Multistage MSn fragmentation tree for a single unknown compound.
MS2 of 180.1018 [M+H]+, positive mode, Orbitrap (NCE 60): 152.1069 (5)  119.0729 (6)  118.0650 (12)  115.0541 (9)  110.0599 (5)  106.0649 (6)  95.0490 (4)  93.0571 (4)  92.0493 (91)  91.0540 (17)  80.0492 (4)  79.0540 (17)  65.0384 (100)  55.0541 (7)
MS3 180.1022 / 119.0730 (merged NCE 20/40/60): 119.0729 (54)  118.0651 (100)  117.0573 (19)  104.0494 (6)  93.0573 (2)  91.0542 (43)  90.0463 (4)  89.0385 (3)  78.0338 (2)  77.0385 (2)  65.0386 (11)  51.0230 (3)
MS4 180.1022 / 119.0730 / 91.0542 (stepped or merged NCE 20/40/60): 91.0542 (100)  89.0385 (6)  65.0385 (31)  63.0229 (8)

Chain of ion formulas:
C10H14NO2+, minus C2H5O2 gives C8H9N+, minus CH2N gives C7H7+
1. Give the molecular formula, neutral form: C10H13NO2
2. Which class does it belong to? Organoheterocyclic compounds > Pyridines and derivatives > Pyridinecarboxylic acids and derivatives
3. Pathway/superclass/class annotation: Alkaloids > Nicotinic acid alkaloids
4. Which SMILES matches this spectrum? CCCCc1ccc(C(=O)O)nc1
5. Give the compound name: fusaric acid
